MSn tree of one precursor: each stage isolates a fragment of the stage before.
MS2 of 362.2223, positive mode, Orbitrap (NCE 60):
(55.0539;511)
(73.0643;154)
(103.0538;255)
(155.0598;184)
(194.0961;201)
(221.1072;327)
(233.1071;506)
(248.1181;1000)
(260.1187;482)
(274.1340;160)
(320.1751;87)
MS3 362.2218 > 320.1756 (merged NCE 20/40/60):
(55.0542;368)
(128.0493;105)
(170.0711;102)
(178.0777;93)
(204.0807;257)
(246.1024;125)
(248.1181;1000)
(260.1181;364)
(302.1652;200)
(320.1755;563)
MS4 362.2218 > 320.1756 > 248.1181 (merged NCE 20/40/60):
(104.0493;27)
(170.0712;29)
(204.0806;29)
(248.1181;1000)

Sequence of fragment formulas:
C23H28N3O+ -(C3H6)-> C20H22N3O+ -(C4H8O)-> C16H14N3+
{"adduct": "[M+H]+", "formula": "C23H27N3O", "smiles": "CC(C)N(CCCCO)c1cnc(-c2ccccc2)c(-c2ccccc2)n1"}
